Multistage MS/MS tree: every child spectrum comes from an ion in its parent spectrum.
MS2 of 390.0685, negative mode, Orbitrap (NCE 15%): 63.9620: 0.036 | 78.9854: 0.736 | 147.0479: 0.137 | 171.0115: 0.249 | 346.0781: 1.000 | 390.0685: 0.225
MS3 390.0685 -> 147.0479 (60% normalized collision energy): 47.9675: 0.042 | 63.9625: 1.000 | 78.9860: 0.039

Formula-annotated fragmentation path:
C15H20NO7S2- -(C9H9NO5S)-> C6H11O2S-
{"adduct": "[M-H]-", "formula": "C15H21NO7S2", "smiles": "c1(OC)ccc(S(=O)(=O)N2CCCC(S(C)(=O)=O)CC2)cc1C(=O)O"}
